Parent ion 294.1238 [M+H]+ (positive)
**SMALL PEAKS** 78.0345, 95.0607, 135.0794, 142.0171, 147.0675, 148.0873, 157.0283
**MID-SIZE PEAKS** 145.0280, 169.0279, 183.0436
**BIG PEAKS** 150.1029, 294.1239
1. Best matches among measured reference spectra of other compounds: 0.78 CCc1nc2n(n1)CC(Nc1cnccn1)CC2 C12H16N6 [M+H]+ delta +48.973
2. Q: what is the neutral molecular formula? C12H16ClN7
3. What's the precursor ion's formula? C12H17ClN7+
4. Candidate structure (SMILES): CCc1nc2n(n1)CC(Nc1ncnc(N)c1Cl)CC2
5. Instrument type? Bruker timsTOF Pro 2
6. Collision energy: stepped 20/40/60 eV
7. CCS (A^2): 169.7
